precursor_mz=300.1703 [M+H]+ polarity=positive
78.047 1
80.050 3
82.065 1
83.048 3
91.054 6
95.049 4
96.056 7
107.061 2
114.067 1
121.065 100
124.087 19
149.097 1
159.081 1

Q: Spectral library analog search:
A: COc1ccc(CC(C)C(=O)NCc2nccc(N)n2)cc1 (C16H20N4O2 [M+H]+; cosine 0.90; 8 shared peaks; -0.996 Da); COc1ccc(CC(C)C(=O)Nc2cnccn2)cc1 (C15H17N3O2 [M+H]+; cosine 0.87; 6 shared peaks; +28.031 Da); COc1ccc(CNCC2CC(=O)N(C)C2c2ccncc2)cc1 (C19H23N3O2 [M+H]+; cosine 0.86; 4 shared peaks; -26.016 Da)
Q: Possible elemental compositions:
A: C14H25ClF3N (+0.9 ppm), C17H21N3O2 (-1.2 ppm), C9H23ClFN7O (-2.1 ppm), C10H18FN9O (+4.0 ppm), C12H24F3N3S (-4.3 ppm); 11 CHNOPSFCl formulas within 5 ppm
Q: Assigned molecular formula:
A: C17H21N3O2
Q: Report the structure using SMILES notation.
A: COc1ccc(CC(C)C(=O)Nc2cc(C3CC3)[nH]n2)cc1
Q: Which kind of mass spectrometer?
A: Orbitrap ID-X
Q: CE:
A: NCE 60
